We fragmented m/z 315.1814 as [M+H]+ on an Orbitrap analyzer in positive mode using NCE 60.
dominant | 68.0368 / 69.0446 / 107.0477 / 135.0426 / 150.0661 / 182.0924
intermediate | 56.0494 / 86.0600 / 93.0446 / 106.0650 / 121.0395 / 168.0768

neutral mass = 314.1743
precursor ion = C17H23N4O2+
fragments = 182.0924 C8H12N3O2+; 168.0768 C7H10N3O2+; 150.0661 C7H8N3O+; 135.0426 C6H5N3O+; 121.0395 C6H5N2O+; 107.0477 C5H5N3+; 93.0446 C5H5N2+
formula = C17H22N4O2
rdbe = 9
groups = methoxy; aniline nitrogen; pyridine; pyrimidine
smiles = COCc1nc(OC)cc(N2CC(C)(C)C2c2cccnc2)n1
